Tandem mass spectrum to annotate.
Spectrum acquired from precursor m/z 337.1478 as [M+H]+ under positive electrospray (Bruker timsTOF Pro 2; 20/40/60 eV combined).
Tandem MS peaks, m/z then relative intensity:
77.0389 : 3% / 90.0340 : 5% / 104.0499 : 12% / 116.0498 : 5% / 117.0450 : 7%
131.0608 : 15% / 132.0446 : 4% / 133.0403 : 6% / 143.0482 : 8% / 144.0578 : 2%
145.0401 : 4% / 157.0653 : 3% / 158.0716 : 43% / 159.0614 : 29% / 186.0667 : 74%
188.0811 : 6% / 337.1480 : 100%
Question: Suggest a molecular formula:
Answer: C16H18F2N4O2
Question: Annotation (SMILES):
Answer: O(CC1CCN(C(=O)c2cccnc2-c2cnn(C)c2)C1)C(F)F
